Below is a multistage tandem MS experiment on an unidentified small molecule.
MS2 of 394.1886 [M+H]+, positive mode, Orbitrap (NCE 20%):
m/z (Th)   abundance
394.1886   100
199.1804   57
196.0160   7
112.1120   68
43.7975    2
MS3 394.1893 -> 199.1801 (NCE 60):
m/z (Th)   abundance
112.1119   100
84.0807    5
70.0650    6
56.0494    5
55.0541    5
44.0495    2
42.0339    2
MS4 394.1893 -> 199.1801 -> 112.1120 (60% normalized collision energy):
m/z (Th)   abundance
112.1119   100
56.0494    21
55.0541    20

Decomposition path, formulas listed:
C20H29ClN3O3+ -(C9H6ClNO2)-> C11H23N2O+ -(C4H9NO)-> C7H14N+
{"formula": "C20H28ClN3O3", "smiles": "C(CC1CCN(C(=O)CNC(=O)c2cccc(Cl)c2)CC1)N1CCOCC1"}
